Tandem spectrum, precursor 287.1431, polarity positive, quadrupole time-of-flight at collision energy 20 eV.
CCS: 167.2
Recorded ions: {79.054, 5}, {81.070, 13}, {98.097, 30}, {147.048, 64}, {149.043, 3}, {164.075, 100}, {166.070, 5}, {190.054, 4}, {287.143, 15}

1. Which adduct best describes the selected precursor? [M+H]+
2. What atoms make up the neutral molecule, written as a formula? C13H22N2O3S
3. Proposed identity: 1-[(1,1-dioxo-1lambda6-thian-4-yl)methyl]-3-(4-methylpent-1-yn-3-yl)urea
4. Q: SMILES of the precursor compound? C#CC(NC(=O)NCC1CCS(=O)(=O)CC1)C(C)C
